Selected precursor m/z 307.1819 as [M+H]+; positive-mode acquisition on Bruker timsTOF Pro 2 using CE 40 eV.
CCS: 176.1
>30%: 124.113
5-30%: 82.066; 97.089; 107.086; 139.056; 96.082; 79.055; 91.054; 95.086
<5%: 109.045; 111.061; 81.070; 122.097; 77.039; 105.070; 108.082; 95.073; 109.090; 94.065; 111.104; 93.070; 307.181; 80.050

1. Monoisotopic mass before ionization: 306.1744
2. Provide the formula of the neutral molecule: C17H23FN2O2
3. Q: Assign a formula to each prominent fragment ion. 139.056 C8H8FO+, 124.113 C8H14N+, 107.086 C8H11+, 97.089 C6H11N+, 82.066 C5H8N+
4. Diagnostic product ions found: 109.045 = fluorobenzyl
5. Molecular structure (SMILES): Cc1ccc(F)c(OCC(=O)N2CCCCC23CC(N)C3)c1
6. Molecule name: 2-(2-fluoro-5-methylphenoxy)-1-[(2r,4s)-2-amino-5-azaspiro[3.5]nonan-5-yl]ethan-1-one
